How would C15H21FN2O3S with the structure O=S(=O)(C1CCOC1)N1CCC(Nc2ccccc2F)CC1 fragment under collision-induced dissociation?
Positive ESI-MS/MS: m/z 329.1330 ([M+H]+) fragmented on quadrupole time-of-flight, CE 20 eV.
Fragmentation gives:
mz:
69.033; 84.081; 96.012; 112.056; 154.123; 164.038; 218.085; 329.133
I(rel):
9; 24; 17; 9; 29; 44; 100; 81
assignment:
C4H5O+; C5H10N+; CH6NO2S+; C6H7FN+; -; C5H10NO3S+; C9H16NO3S+; C15H22FN2O3S+
Collision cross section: 168.2
